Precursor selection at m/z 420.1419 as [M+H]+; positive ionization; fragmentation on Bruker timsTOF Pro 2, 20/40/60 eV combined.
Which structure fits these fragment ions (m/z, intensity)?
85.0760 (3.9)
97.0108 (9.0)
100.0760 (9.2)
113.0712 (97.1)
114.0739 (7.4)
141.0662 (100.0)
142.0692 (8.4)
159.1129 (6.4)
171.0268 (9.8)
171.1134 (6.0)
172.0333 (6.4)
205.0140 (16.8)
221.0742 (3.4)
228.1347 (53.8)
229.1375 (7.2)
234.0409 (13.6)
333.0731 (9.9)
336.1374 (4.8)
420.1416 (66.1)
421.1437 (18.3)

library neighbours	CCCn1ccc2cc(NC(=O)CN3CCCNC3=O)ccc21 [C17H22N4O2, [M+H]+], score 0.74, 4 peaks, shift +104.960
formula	C20H25N3O3S2
precursor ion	C20H26N3O3S2+
fragments	333.0731 C16H17N2O2S2+; 234.0409 C12H12NS2+; 228.1347 C10H18N3O3+; 205.0140 C11H9S2+; 141.0662 C6H9N2O2+; 113.0712 C5H9N2O+; 100.0760 C5H10NO+; 97.0108 C5H5S+
neutral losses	C4H9NO (morpholine) to 333.0731
smiles	CN(CC(=O)N1CCOCC1)C(=O)CN1CCc2sccc2C1c1cccs1
